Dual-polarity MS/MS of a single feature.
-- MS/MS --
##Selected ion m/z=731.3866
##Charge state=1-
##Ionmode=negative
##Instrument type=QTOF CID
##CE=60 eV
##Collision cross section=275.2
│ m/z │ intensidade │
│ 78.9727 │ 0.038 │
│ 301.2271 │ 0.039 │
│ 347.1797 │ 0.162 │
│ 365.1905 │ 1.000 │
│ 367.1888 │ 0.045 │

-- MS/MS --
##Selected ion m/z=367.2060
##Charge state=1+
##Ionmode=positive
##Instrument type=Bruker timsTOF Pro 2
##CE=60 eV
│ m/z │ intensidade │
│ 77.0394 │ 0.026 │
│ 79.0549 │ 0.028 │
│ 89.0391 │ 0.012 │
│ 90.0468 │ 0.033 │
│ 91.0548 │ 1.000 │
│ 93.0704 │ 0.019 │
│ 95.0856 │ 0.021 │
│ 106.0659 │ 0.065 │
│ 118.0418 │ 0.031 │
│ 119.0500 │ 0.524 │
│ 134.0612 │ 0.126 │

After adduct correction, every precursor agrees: 366.1969 from 731.3866 as [2M-H]-, 366.1987 from 367.2060 as [M+H]+.
1. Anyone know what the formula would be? C19H30N2O3S
2. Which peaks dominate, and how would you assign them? from the [M+H]+ precursor, 134.0612 C8H8NO+, 119.0500 C8H7O+, 106.0659 C7H8N+, 91.0548 C7H7+, 90.0468 C7H6+
3. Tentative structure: CC(C)(C)C1CCC(CNC(=O)c2cccc(CS(N)(=O)=O)c2)CC1
4. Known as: N-[(4-tert-butylcyclohexyl)methyl]-3-(sulfamoylmethyl)benzamide
